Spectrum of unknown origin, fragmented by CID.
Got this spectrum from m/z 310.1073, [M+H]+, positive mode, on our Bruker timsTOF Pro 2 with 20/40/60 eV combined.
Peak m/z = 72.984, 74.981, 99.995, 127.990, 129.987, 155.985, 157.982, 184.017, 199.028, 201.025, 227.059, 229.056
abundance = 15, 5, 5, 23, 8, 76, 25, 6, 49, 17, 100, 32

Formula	C13H16ClN5O2
Groups	amide, pyridine, aryl chloride
Smiles	CCOc1ncc(C(=O)NCCn2cnnc2C)cc1Cl
